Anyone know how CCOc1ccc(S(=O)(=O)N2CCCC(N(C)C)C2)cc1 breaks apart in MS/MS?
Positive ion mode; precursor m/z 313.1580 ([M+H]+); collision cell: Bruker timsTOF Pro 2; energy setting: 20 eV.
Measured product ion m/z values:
    185.0273	26%
    214.0541	8%
    268.1011	100%
    313.1588	93%
